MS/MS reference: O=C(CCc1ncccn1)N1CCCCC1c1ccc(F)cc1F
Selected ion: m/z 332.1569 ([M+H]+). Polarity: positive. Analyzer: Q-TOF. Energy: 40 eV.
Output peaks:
107.061;88.9, 135.056;100.0 = C7H7N2O+, 198.110;2.4 = C11H14F2N+
CCS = 175.3
